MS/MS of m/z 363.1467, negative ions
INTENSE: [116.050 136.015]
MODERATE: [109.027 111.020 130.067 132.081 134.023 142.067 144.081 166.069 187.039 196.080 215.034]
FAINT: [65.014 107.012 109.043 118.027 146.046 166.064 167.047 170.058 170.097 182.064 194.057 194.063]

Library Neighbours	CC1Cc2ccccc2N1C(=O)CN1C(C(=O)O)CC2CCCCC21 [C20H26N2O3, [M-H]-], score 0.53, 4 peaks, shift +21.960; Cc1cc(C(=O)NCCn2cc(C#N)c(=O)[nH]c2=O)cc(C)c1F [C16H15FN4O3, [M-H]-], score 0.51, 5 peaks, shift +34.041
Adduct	[M-H]-
Neutral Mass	364.1535
Formula	C20H20N4O3
Precursor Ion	C20H19N4O3-
Fragments	196.080 C13H10NO-, 182.064 C12H8NO-, 166.069 C12H8N-, 142.067 C10H8N-, 130.067 C9H8N-
Smiles	COc1cnc(NC(=O)c2occc2CN2c3ccccc3CC2C)cn1
Name	N-(5-methoxypyrazin-2-yl)-3-[(2-methyl-2,3-dihydro-1H-indol-1-yl)methyl]furan-2-carboxamide
Instrument	Bruker timsTOF Pro 2
Collision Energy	60 eV
Ccs	192.2
